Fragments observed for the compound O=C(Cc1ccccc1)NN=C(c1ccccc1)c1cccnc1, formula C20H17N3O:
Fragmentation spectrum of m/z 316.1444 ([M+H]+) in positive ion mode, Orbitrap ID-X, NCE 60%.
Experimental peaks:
tall (over 30%) | 91.054,181.076
medium (5 to 30%) | 78.034,80.049,95.049,95.060,96.044,104.049,152.062,155.060,198.103
short (up to 5%) | 154.065
